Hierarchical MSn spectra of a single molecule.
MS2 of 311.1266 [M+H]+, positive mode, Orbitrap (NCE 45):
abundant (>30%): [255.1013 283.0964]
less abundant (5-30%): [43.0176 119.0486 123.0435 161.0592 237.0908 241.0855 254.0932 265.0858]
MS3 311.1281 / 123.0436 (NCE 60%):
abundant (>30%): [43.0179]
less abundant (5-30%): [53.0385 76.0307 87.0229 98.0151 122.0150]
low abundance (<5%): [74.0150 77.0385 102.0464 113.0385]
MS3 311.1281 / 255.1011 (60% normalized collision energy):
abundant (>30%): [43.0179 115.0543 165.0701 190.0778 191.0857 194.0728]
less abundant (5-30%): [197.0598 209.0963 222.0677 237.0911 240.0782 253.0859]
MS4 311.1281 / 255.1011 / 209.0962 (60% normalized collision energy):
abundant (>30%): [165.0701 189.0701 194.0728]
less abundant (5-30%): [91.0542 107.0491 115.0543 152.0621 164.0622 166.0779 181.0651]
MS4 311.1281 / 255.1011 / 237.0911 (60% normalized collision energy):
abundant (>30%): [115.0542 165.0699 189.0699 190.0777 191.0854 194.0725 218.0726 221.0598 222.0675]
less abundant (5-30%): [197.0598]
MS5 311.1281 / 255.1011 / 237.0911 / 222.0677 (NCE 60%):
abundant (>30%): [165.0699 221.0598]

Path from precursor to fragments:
C19H19O4+, minus C3H4O gives C16H15O3+, minus CH2O2 gives C15H13O+
C19H19O4+, minus C3H4O gives C16H15O3+, minus H2O gives C16H13O2+, minus CH3 gives C15H10O2+
Question: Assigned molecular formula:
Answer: C19H18O4
Question: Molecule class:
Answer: Organoheterocyclic compounds > Cycloheptafurans
Question: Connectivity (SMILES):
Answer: CCOc1cc(-c2ccc(O)cc2)cc(=O)c2c(C)oc(C)c12
